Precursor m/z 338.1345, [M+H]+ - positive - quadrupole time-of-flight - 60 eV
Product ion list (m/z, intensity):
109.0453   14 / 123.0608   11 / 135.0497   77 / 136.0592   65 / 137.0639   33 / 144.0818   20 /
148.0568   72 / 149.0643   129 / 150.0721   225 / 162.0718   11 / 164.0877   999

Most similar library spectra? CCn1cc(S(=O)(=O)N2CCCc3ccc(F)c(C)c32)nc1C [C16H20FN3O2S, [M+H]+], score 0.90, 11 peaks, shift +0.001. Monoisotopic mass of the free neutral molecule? 337.1260. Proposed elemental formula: C16H20FN3O2S. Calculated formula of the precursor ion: C16H21FN3O2S+. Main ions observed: 164.0877 C10H11FN+, 150.0721 C9H9FN+, 148.0568 C9H7FN+. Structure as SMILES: Cc1ccc(F)c2c1N(S(=O)(=O)c1cn(C(C)C)cn1)CCC2.
